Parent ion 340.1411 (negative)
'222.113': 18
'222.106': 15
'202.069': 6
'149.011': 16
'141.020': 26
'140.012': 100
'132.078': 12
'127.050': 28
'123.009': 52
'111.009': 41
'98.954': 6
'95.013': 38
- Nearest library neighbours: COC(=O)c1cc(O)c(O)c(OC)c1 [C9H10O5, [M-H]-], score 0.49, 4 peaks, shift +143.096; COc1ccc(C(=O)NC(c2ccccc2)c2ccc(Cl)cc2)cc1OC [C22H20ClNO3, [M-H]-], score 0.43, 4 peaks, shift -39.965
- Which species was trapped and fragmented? [M+HCOO]-
- Molecular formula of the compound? C15H21NO5
- Annotated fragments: 222.113 C12H16NO3-; 141.020 C6H5O4-; 140.012 C6H4O4-; 123.009 C6H3O3-; 111.009 C5H3O3-; 95.013 C5H3O2-
- m/z 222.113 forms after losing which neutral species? C4H6O4
- Rings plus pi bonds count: 6
- What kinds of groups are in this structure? amide, alcohol
- Structural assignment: CC1CCC(NC(=O)COc2coc(CO)cc2=O)CC1
- Substance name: 2-{[6-(hydroxymethyl)-4-oxo-4H-pyran-3-yl]oxy}-N-(4-methylcyclohexyl)acetamide
- Which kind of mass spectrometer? Bruker timsTOF Pro 2
- Which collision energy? 40 eV
- Collision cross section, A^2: 265.1
